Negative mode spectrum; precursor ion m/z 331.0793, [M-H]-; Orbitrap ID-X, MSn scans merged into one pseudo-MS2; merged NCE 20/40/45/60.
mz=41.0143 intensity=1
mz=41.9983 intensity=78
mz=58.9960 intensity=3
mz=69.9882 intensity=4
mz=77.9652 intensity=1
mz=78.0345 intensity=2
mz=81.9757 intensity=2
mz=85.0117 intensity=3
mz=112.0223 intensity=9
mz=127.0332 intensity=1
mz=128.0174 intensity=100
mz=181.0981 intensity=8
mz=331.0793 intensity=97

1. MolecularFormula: C13H20N2O4S2
2. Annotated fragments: 128.0174 C5H6NOS-; 112.0223 C5H6NS-; 41.9983 CNO-
3. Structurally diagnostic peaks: 41.9983 = cyanate
4. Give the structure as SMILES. Cc1nc(S(=O)(=O)NC(=O)CCC2CCOCC2)sc1C
